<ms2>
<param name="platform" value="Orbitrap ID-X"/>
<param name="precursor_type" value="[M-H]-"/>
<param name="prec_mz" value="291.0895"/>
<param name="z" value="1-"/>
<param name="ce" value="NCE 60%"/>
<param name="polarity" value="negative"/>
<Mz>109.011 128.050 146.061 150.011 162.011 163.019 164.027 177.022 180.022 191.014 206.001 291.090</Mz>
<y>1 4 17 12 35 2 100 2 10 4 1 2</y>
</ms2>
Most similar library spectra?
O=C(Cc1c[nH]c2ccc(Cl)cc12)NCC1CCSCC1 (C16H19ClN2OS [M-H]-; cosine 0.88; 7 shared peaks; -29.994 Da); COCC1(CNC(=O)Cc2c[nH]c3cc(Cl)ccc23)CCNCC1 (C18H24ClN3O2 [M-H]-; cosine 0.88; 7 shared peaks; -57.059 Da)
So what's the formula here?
C15H17ClN2O2
Determine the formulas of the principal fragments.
164.027 C9H7ClN-, 162.011 C9H5ClN-, 150.011 C8H5ClN-, 128.050 C9H6N-
Candidate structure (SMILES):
O=C(Cc1c[nH]c2cc(Cl)ccc12)NCC1CCOC1
